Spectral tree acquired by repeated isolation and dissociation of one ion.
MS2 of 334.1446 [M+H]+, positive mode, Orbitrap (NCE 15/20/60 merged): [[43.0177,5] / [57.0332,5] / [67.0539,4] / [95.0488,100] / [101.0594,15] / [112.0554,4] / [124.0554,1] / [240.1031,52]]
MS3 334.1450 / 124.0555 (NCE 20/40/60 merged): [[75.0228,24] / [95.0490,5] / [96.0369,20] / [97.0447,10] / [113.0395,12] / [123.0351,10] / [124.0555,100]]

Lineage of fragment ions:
C18H21FNO4+, minus C11H14O4 gives C7H7FN+
Question: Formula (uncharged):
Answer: C18H20FNO4
Question: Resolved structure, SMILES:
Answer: Cc1ccc(CN(C(=O)C2OCCOC2C)c2ccc(F)cc2)o1
